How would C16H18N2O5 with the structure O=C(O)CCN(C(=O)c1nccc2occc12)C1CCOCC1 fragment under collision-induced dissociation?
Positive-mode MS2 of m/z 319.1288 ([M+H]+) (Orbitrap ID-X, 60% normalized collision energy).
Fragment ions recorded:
    43.0177,10
    55.0540,11
    57.0696,8
    67.0539,19
    136.0389,100
    163.0499,12
    164.0339,43
    175.0500,12
